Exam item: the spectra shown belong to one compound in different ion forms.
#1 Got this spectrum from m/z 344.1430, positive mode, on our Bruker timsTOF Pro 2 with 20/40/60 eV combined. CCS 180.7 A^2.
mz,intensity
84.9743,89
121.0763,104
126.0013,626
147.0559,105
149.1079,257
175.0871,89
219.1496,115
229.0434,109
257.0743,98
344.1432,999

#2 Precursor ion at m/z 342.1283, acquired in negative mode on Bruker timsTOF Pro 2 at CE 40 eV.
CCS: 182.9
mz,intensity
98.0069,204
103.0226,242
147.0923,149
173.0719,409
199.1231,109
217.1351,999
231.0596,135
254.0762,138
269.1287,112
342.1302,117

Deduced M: 343.1357 from 344.1430 as [M+H]+; 343.1356 from 342.1283 as [M-H]-.
formula: C18H21N3O2S
fragments: from the [M-H]- precursor, 254.0762 C14H12N3S-; 217.1351 C13H17N2O-; 173.0719 C10H9N2O-; 147.0923 C9H11N2-; 98.0069 C4H4NS-
smiles: Cc1nscc1C(=O)N1CCCc2c(NC(=O)C(C)C)cccc21
